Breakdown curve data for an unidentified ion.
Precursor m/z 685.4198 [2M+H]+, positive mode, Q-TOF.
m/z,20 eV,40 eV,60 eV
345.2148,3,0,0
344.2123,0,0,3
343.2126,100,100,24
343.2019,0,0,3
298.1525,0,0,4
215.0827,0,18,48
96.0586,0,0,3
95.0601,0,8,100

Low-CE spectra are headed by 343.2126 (C19H27N4O2+); high-CE spectra are headed by 95.0601 (C5H7N2+).
Predicted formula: C19H26N4O2
Proposed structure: CC1CN(C(=O)c2ccc(OCc3nccn3C)cc2)CC1N(C)C
